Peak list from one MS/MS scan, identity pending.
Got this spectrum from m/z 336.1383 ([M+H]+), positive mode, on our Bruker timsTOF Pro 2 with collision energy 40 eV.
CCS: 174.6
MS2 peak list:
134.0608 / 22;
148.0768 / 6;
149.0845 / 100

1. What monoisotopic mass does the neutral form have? 335.1304
2. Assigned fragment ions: 149.0845 C9H11NO+; 148.0768 C9H10NO+; 134.0608 C8H8NO+
3. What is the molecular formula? C16H21N3O3S
4. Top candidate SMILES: Cc1ccc2c(c1)OCCN2S(=O)(=O)c1cn(CC(C)C)cn1
